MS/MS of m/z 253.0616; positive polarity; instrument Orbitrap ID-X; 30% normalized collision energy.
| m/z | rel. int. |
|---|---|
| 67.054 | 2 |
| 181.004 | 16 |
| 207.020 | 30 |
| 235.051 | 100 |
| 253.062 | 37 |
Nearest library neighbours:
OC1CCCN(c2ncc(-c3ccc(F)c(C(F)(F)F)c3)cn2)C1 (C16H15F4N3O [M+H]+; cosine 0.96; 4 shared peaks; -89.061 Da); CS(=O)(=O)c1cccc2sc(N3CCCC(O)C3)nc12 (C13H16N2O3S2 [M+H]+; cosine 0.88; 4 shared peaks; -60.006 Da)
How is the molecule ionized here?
[M+H]+
Formulas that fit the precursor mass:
C9H11F3N2OS (-0.4 ppm), C12H13O4P (-3.3 ppm), C14H8N2O3 (+3.3 ppm), C13H13ClO3 (-4.0 ppm); 14 CHNOPSFCl formulas within 5 ppm
Provide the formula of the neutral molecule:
C9H11F3N2OS
Losses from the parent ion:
H2O (water) to 235.051
Unsaturation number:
4
Proposed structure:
OC1CCCN(c2ncc(C(F)(F)F)s2)C1
